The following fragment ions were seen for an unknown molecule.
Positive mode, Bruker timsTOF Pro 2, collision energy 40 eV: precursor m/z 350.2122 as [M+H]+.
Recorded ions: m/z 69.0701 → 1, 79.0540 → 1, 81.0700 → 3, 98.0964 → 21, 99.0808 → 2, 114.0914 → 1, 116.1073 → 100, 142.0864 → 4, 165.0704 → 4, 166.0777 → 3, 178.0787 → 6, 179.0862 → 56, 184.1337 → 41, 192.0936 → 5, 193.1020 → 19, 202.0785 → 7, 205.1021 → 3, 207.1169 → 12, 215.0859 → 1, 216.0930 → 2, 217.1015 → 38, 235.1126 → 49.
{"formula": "C23H27NO2", "smiles": "O=C(CCCc1ccc2c(c1)-c1ccccc1C2)N1CCC(CO)CC1"}
